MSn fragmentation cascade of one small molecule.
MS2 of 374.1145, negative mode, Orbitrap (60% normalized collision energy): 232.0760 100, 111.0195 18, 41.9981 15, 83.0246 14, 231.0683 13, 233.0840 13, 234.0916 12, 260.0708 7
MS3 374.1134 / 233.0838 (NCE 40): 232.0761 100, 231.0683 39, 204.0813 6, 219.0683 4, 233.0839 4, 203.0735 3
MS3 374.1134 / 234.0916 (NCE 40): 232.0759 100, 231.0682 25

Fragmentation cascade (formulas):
C21H16N3O4-, minus C5H5N2O3 gives C16H11NO-
C21H16N3O4-, minus C5H4N2O3 gives C16H12NO-
Q: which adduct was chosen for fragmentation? [M-H]-
From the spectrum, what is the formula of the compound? C21H17N3O4
What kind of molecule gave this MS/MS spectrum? Pyridoindoles
Any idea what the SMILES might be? O=C1NCC(=O)N2C1Cc1c([nH]c3ccccc13)C2c1ccc2c(c1)OCO2
Common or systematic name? Nortadalafil
